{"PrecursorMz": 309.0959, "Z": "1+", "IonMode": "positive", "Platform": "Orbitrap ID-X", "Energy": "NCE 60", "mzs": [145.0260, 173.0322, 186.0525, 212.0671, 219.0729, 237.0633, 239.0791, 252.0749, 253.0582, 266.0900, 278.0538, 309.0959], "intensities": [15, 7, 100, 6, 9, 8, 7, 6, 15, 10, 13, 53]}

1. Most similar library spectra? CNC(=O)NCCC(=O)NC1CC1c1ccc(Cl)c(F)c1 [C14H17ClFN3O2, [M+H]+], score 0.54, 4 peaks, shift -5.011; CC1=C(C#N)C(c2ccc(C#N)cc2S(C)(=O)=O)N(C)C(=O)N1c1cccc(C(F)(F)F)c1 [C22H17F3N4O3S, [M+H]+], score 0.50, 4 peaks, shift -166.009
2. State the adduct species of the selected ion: [M+H]+
3. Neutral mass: 308.0885
4. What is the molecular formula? C14H11F3N4O
5. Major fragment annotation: 278.0538 C13H7F3N3O+; 145.0260 C7H4F3+
6. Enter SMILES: Cc1n[nH]c(=O)c2nn(-c3cccc(C(F)(F)F)c3)c(C)c12
